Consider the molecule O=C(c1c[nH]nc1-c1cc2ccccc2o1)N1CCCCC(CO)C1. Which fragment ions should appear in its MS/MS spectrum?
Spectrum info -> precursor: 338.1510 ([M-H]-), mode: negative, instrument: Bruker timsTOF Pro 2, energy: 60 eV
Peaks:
| m/z | rel. int. | ion |
|---|---|---|
| 101.0391 | 24 | C8H5- |
| 129.0336 | 24 |  |
| 142.0301 | 15 |  |
| 154.0293 | 12 |  |
| 154.0421 | 71 |  |
| 183.0564 | 100 | C11H7N2O- |
| 209.0365 | 11 | C12H5N2O2- |
| 220.0513 | 9 | C13H6N3O- |
